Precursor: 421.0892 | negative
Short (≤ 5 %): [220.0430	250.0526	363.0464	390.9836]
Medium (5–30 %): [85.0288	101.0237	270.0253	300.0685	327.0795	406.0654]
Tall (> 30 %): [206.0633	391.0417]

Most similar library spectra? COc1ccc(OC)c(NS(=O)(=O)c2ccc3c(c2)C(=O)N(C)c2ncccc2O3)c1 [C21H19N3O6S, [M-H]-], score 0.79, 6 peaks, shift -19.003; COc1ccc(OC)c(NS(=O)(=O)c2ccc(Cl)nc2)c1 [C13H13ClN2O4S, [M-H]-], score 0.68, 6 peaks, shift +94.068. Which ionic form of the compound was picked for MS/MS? [M-H]-. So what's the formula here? C19H22N2O5S2. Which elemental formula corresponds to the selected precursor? C19H21N2O5S2-. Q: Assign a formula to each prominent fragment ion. 391.0417 C17H15N2O5S2-; 270.0253 C11H12NO3S2-; 206.0633 C11H12NOS-. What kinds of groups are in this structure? amide, methoxy, aniline nitrogen, sulfonamide, benzene ring, thiophene. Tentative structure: O=S(=O)(Nc1ccc(OC)c(OC)c1)c1cc2c(s1)CCN(C(=O)C1CC1)C2. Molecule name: 5-CYCLOPROPANECARBONYL-N-(3,4-DIMETHOXYPHENYL)-4H,5H,6H,7H-THIENO[3,2-C]PYRIDINE-2-SULFONAMIDE. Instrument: Orbitrap ID-X. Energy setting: NCE 45.
